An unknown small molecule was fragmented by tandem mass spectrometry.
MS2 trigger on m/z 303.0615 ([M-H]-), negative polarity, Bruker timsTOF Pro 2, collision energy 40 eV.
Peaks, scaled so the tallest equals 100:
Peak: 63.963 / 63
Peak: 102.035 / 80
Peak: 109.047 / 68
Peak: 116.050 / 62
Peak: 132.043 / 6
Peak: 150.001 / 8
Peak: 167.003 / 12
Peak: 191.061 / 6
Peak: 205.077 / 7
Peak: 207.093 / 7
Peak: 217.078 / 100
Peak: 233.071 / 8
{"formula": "C15H13FN2O2S", "smiles": "N#Cc1cccc(CNS(=O)(=O)Cc2ccccc2F)c1"}
